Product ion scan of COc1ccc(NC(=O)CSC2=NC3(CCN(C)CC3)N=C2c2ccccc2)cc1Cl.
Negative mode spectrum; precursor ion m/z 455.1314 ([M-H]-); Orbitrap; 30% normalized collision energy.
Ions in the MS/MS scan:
major (over 30%) | 258.1070; 381.1487
moderate (5 to 30%) | 172.9832; 242.1297; 272.1227; 366.1256; 455.1317
minor (up to 5%) | 212.9779; 258.1381
